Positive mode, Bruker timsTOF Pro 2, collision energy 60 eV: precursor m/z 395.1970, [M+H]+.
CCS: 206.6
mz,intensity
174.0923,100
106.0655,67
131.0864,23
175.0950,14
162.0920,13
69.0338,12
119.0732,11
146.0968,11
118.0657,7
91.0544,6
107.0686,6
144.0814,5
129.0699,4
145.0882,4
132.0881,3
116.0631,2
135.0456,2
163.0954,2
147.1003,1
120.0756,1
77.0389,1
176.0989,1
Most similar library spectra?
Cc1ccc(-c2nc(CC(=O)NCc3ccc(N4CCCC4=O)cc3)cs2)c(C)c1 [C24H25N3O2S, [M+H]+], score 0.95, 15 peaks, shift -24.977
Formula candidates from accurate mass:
C23H26N2O4 (+1.2 ppm), C16H23FN8O3 (+5.1 ppm), C18H24F2N6O2 (-8.0 ppm), C10H26ClF3N10O (-8.7 ppm); 89 CHNOPSFCl formulas within 10 ppm
What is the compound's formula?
C23H26N2O4
Major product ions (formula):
174.0923 C11H12NO+; 162.0920 C10H12NO+; 146.0968 C10H12N+; 131.0864 C10H11+; 119.0732 C8H9N+; 118.0657 C8H8N+; 106.0655 C7H8N+; 69.0338 C4H5O+
Going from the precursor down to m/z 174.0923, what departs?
C12H15NO3
Diagnostic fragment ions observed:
91.0544 = benzyl/tropylium
SMILES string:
CC1(C)Cc2cccc(OCC(=O)NCc3ccc(N4CCCC4=O)cc3)c2O1
Name:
2-[(2,2-dimethyl-2,3-dihydro-1-benzofuran-7-yl)oxy]-N-{[4-(2-oxopyrrolidin-1-yl)phenyl]methyl}acetamide
